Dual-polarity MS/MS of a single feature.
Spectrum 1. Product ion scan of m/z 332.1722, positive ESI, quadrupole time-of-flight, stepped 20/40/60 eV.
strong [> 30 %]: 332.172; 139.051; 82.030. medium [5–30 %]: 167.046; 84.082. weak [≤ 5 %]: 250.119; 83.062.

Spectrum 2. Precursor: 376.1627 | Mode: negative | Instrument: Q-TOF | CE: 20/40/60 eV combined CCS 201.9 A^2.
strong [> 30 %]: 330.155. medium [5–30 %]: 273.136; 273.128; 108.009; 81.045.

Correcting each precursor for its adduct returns 331.1649 from 332.1722 as [M+H]+; 331.1645 from 376.1627 as [M+HCOO]-.
Q: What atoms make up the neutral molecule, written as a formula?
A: C16H21N5O3
Q: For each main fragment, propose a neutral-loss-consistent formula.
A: from the [M+H]+ precursor, 250.119 C12H16N3O3+; 167.046 C7H7N2O3+; 139.051 C6H7N2O2+; 84.082 C5H10N+; 82.030 C4H4NO+
Q: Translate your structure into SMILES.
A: Cc1nccn1C1CCCN(C(=O)Cn2ccc(=O)n(C)c2=O)C1
